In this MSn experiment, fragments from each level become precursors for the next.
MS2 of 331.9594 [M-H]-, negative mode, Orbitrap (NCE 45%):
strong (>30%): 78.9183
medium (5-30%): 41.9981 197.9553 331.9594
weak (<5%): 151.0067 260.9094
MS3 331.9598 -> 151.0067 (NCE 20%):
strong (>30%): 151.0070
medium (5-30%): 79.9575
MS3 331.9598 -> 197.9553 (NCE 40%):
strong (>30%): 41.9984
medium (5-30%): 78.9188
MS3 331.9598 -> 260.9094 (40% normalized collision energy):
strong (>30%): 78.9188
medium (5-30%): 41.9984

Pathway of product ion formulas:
C11H11BrNO4S- -(C4H6O3S)-> C7H5BrNO-
C11H11BrNO4S- -(C4H7O)-> C7H4BrNO3S-
1. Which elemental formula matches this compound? C11H12BrNO4S
2. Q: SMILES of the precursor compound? O=C(NS(=O)(=O)C1CCOC1)c1ccc(Br)cc1
